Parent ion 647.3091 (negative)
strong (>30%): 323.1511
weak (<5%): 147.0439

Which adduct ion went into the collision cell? [2M-H]-
What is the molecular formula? C18H20N4O2
Moieties: tertiary amine; benzene ring; morpholine; pyrazole; pyrimidine
Elucidated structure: CC1COC(c2ccccc2)CN1Cc1cc(=O)n2nccc2[nH]1
MS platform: Bruker timsTOF Pro 2
CE: 20/40/60 eV combined
CCS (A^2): 250.8
